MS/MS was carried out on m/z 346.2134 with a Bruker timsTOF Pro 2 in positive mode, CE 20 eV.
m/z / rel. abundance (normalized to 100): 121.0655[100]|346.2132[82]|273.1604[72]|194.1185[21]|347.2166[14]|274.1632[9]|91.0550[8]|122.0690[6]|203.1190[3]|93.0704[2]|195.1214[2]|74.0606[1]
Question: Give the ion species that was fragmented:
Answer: [M+H]+
Question: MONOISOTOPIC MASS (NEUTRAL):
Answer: 345.2052
Question: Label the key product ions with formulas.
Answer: 194.1185 C11H16NO2+, 121.0655 C8H9O+, 91.0550 C7H7+
Question: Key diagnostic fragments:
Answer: 91.0550 = benzyl/tropylium
Question: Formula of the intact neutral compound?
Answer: C19H27N3O3
Question: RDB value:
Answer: 8
Question: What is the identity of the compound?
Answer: 2-{[(2-methoxyphenyl)methyl]({[(2R,3S)-2-(1-methyl-1H-pyrazol-5-yl)oxolan-3-yl]methyl})amino}ethan-1-ol
Question: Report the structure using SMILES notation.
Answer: COc1ccccc1CN(CCO)CC1CCOC1c1ccnn1C
